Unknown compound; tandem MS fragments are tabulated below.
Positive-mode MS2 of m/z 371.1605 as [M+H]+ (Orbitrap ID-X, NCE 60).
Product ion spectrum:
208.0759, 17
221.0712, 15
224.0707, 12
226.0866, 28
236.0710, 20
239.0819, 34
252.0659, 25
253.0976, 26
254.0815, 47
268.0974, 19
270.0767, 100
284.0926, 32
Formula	C20H22N2O5
Smiles	COC(=O)c1c(C)nc(C)c(C(=O)OCC(C)C)c1-c1ccccc1N=O
Name	Dehydronitrosonisoldipine
